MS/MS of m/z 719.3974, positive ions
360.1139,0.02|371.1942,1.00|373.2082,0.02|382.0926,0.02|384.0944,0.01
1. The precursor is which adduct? [2M+Na]+
2. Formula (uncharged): C19H28N2O4
3. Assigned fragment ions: 371.1942 C19H28N2NaO4+
4. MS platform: Bruker timsTOF Pro 2
5. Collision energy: 40 eV
6. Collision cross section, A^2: 260.6
